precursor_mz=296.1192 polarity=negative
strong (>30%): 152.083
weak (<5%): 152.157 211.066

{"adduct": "[M-H]-", "candidate_formulas": "C13H25Cl2NO2 (+0.8 ppm), C12H19N5O2S (+1.8 ppm), C11H21ClFN3O3 (+3.1 ppm), C15H21FNO2P (-9.8 ppm), C9H21Cl2N7 (+9.9 ppm); 26 CHNOPSFCl formulas within 10 ppm", "formula": "C12H19N5O2S", "smiles": "CC(C)NC(=O)N1CCC(C(=O)Nc2nncs2)CC1", "instrument": "Bruker timsTOF Pro 2", "collision_energy": "40 eV", "ccs": "176.3"}
